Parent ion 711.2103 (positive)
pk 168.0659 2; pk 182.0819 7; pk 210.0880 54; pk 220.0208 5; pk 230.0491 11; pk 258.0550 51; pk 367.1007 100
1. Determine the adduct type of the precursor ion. [2M+Na]+
2. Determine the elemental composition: C17H17FN4OS
3. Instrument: Bruker timsTOF Pro 2
4. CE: 40 eV
5. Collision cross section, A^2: 254.3
